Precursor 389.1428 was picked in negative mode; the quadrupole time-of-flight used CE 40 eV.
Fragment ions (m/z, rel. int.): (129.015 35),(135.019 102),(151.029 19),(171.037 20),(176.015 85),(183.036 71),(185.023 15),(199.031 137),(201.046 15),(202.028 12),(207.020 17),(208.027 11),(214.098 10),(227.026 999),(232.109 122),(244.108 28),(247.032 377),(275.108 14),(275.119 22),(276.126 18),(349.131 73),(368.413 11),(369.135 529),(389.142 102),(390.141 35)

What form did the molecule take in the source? [M-H]-
exact_mass_neutral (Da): 390.1503
Any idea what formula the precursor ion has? C19H19F2N4O3-
What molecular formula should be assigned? C19H20F2N4O3
Which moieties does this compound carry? tertiary amine, urea, benzene ring, pyridine, piperazine, morpholine, aryl fluoride
Elucidated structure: O=C(Nc1ccc(Oc2cccc(F)c2F)nc1)N1CCN2CCOCC2C1
